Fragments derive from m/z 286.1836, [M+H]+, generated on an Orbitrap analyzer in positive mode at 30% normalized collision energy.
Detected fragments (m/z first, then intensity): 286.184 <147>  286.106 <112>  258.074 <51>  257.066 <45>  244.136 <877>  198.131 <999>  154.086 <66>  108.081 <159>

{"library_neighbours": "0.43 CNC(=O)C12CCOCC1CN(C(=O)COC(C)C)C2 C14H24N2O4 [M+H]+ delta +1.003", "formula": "C14H27NO3Si", "smiles": "CC(C)OC(=O)C12CCCN1CC(O[Si](C)(C)C)C2"}
